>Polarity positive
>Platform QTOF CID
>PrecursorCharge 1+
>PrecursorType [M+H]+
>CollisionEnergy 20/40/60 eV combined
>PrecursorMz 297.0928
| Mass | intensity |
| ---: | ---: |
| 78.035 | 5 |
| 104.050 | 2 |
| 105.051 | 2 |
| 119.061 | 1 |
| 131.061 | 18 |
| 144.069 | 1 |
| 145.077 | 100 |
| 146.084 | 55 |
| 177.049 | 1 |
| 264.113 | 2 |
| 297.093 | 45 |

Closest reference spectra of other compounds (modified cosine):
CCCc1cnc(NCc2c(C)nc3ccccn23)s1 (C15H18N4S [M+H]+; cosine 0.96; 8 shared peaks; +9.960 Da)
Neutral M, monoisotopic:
296.0844
Molecular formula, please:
C14H12N6S
How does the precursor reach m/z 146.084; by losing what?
C5H3N4S
Predicted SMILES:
Cc1nc2ccccn2c1CSc1ncc(C#N)c(N)n1
